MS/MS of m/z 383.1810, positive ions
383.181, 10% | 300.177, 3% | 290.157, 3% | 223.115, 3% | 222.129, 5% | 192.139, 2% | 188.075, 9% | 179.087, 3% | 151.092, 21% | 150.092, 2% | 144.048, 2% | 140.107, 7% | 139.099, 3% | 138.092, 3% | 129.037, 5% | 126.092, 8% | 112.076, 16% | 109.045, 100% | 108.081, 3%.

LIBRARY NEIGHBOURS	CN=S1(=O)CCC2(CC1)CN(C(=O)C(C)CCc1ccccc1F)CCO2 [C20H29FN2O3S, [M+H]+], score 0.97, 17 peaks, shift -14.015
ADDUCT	[M+H]+
CANDIDATE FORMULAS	C19H27FN2O3S (+2.8 ppm), C13H28Cl2N8O (-6.8 ppm), C18H27ClN4O3 (-9.0 ppm); 86 CHNOPSFCl formulas within 10 ppm
FORMULA	C19H27FN2O3S
PRECURSOR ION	C19H28FN2O3S+
SMILES	CC(CCc1cccc(F)c1)C(=O)N1CCOC2(CCS(=N)(=O)CC2)C1
INSTRUMENT	Bruker timsTOF Pro 2
COLLISION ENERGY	40 eV
CCS	186.2
